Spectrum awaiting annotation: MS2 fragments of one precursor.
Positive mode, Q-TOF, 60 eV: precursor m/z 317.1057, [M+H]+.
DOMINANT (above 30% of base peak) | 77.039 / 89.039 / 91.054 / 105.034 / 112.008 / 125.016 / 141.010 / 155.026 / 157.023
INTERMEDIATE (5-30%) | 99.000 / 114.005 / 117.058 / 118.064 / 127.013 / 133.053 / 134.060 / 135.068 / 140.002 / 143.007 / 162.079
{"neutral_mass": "316.0979", "precursor_ion": "C17H18ClN2O2+", "fragments": "155.026 C8H8ClO+, 141.010 C7H6ClO+, 125.016 C7H6Cl+, 112.008 C6H5Cl+, 105.034 C7H5O+, 91.054 C7H7+, 89.039 C7H5+, 77.039 C6H5+", "diagnostic_ions": "125.016 = chlorobenzyl; 105.034 = benzoyl; 91.054 = benzyl/tropylium; 77.039 = phenyl", "formula": "C17H17ClN2O2", "rdbe": "10", "groups": "lactam; methoxy; aniline nitrogen; benzene ring; aryl chloride", "smiles": "COc1cc(CNc2ccc3c(c2)CCNC3=O)ccc1Cl"}
